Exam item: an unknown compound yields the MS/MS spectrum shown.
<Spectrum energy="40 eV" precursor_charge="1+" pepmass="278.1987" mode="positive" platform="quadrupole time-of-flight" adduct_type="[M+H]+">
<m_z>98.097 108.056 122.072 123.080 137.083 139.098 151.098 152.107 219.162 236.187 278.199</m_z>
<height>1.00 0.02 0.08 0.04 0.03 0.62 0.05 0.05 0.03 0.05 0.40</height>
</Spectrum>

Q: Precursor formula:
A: C14H24N5O+
Q: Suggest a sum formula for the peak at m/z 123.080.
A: C8H11O+
Q: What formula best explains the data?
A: C14H23N5O
Q: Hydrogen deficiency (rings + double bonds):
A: 6
Q: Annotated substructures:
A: amide; aniline nitrogen; piperidine; pyrimidine
Q: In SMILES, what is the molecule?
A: CC(=O)N1CCC(CNc2ccnc(N(C)C)n2)CC1
